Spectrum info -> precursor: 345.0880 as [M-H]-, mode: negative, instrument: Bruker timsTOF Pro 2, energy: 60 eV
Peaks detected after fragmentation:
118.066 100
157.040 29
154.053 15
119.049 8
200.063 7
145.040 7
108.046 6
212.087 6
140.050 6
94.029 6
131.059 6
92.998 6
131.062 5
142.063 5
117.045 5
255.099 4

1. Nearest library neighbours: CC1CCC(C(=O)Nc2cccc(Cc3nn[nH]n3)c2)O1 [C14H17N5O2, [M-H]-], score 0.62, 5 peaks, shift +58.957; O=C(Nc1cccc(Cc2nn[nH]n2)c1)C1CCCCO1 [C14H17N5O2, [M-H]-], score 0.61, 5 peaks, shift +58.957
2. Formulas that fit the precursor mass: C15H15ClN6O2 (+2.2 ppm), C10H20F2N4O3S2 (+2.3 ppm), C19H19ClO4 (-5.5 ppm), C9H20Cl2N6O4 (+8.6 ppm); 101 CHNOPSFCl formulas within 10 ppm
3. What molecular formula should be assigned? C15H15ClN6O2
4. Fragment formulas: 140.050 C10H6N-, 119.049 C8H7O-, 118.066 C8H8N-, 108.046 C6H6NO-, 94.029 C5H4NO-
5. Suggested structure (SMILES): Cc1noc(Cl)c1CCC(=O)Nc1cccc(Cc2nn[nH]n2)c1
